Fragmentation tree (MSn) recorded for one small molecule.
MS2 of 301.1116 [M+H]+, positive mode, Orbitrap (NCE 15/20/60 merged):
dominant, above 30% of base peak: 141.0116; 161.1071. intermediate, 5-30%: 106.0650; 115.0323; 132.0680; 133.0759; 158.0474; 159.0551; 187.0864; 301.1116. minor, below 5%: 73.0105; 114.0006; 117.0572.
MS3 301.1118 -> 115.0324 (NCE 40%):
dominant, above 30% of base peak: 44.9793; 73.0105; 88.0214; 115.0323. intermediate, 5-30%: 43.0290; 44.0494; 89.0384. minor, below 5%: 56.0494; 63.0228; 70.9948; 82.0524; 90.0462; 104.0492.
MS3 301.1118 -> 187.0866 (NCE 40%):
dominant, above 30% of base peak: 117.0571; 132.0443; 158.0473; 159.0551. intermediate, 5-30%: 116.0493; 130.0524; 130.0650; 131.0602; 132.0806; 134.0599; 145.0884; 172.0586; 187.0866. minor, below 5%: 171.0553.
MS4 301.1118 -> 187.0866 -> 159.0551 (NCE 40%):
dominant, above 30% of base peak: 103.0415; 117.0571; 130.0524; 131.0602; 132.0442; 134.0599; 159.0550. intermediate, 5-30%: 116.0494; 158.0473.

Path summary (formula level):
C15H17N4OS+ -(C11H10N2O)-> C4H7N2S+
C15H17N4OS+ -(C4H6N2S)-> C11H11N2O+ -(C2H4)-> C9H7N2O+
{"formula": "C15H16N4OS", "smiles": "CCn1cc(NC(=O)Nc2nc(C)cs2)c2ccccc21"}
